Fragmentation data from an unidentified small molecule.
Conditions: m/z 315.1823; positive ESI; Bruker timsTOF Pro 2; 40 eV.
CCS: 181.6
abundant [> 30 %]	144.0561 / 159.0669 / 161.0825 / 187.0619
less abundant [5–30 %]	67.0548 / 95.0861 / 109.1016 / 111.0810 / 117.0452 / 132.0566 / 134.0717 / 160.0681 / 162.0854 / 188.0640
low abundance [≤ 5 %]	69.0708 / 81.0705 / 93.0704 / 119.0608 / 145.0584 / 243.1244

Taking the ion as [M+H]+, the neutral mass is 315.1823 - 1.0073 = 314.1750 Da.
Filtering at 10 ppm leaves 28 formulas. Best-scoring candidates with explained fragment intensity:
C17H22N4O2 +2.4 ppm, 93%
C15H27N2O3P -2.9 ppm, 91%
C16H26O6 +6.6 ppm, 72%
C10H19FN10O +7.3 ppm, 52%
C12H20F2N8 -9.2 ppm, 52%
Most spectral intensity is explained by C17H22N4O2; it sits at +2.4 ppm with RDBE 9.
Taking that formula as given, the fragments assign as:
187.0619 C9H7N4O+, loss of C8H16O
161.0825 C8H9N4+, loss of C9H14O2
159.0669 C8H7N4+, loss of C9H16O2
144.0561 C8H6N3+, loss of C9H17NO2
95.0861 C7H11+, loss of C10H12N4O2
Thus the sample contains 2-(2-ethyloxan-4-yl)-N-[3-(4H-1,2,4-triazol-3-yl)phenyl]acetamide (C17H22N4O2), drawn as CCC1CC(CC(=O)Nc2cccc(-c3nnc[nH]3)c2)CCO1.
Because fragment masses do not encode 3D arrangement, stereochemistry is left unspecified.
